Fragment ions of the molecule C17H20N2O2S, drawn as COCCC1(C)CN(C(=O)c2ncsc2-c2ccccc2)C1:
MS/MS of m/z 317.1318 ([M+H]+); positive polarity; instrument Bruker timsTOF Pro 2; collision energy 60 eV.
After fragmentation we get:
strong (>30%): 89.039 133.012 188.018 [C10H6NOS+]
medium (5-30%): 116.050 127.042 160.022 [C9H6NS+] 161.007
